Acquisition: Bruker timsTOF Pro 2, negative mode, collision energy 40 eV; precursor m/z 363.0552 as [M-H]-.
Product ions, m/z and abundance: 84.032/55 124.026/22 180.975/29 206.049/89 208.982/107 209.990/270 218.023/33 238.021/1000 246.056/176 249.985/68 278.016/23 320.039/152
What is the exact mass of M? 364.0622
Molecular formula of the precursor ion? C13H12ClN8OS-
Peak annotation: 249.985 C10H5ClN3OS-; 238.021 C10H9ClN3S-; 209.990 C8H5ClN3S-; 206.049 C10H9ClN3-; 84.032 CH2N5-
Ion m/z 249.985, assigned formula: C10H5ClN3OS-
Fragment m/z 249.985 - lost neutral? C3H7N5
Chemical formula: C13H13ClN8OS
RDB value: 11
What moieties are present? amide; thioether; benzene ring; aryl chloride
Tentative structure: CCn1c(SCC(=O)Nc2nnn[nH]2)nnc1-c1cccc(Cl)c1
